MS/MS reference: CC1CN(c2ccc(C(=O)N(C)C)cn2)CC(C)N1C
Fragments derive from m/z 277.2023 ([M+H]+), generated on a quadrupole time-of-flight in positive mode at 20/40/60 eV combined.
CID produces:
72.045	5 <C3H6NO+>
72.081	5 <C4H10N+>
121.040	9 <C6H5N2O+>
133.076	4 <C8H9N2+>
163.087	16 <C9H11N2O+>
206.130	100 <C11H16N3O+>
246.160	17 <C14H20N3O+>
277.202	32 <C15H25N4O+>
CCS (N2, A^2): 171.8
